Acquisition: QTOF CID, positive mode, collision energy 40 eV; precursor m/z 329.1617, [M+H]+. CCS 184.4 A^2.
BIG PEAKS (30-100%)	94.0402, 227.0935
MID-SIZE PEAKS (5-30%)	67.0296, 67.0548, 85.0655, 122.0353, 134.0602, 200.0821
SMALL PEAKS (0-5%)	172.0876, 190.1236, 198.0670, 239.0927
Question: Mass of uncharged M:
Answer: 328.1535
Question: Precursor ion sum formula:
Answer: C17H21N4O3+
Question: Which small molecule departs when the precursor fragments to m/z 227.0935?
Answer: C5H10O2
Question: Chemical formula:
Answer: C17H20N4O3
Question: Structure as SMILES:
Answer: Cc1ccc(NC(=O)c2nccnc2N)c(OCC2CCCO2)c1
